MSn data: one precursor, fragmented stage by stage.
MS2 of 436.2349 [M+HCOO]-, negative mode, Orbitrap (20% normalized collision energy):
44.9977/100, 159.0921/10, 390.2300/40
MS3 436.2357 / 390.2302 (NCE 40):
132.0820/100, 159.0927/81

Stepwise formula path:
C24H30N5O3-, minus CH2O2 gives C23H28N5O-
What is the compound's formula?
C23H29N5O
SMILES:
CC(C)(C#N)c1ccc(NC(=O)NC2CCCc3cn(C4CCCC4)nc32)cc1
